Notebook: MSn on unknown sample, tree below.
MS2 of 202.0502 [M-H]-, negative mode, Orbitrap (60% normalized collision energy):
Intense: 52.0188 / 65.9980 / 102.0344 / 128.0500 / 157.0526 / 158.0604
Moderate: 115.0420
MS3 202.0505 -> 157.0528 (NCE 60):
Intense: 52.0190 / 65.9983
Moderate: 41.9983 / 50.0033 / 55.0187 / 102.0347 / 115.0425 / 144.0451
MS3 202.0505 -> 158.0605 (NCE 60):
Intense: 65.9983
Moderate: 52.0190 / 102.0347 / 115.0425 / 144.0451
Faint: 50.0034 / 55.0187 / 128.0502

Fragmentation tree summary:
C11H8NO3- -(CHO2)-> C10H7NO-
C11H8NO3- -(CO2)-> C10H8NO-
Question: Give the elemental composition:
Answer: C11H9NO3
Question: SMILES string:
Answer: Cn1c(C(=O)O)cc(=O)c2ccccc21
